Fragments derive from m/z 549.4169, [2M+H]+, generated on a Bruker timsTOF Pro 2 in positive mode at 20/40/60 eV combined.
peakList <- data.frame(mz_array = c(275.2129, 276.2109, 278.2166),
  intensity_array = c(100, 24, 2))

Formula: C17H26N2O
Fragments: 275.2129 C17H27N2O+
Rdbe: 6
